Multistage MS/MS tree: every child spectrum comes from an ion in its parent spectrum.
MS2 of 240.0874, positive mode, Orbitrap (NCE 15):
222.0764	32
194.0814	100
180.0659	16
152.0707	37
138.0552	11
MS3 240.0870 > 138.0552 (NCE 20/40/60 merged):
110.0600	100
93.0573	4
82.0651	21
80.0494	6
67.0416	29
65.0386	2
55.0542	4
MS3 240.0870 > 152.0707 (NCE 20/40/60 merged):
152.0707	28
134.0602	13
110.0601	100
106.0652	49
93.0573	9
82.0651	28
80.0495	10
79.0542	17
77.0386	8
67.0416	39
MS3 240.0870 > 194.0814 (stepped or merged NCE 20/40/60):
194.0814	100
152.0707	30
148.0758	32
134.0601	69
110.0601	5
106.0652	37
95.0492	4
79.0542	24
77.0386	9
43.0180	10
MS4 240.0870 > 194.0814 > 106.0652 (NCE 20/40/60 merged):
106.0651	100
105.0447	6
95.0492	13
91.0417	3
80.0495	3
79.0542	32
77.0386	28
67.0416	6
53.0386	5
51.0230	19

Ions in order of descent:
C11H14NO5+ -(C4H6O3)-> C7H8NO2+
C11H14NO5+ -(C3H4O3)-> C8H10NO2+
C11H14NO5+ -(CH2O2)-> C10H12NO3+ -(C3H4O3)-> C7H8N+
adduct: [M+H]+
formula: C11H13NO5
class: Organooxygen compounds / Carbonyl compounds
smiles: CC(=O)c1[nH]cc(CCC(=O)O)c1CC(=O)O
